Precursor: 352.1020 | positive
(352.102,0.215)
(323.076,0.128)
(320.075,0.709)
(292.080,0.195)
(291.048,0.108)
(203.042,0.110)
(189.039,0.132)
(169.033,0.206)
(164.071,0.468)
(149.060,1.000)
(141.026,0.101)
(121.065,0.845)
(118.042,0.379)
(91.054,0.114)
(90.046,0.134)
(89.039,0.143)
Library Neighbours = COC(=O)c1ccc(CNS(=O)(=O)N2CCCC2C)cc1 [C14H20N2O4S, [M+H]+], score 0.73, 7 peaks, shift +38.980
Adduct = [M+H]+
Neutral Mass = 351.0943
Formula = C15H12F3N5O2
Precursor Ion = C15H13F3N5O2+
Fragments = 320.075 C14H9F3N5O+; 149.060 C9H9O2+; 121.065 C8H9O+
Smiles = COC(=O)c1ccc(CNc2ccc3nnc(C(F)(F)F)n3n2)cc1
Instrument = Bruker timsTOF Pro 2
Collision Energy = 40 eV
Ccs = 184.4
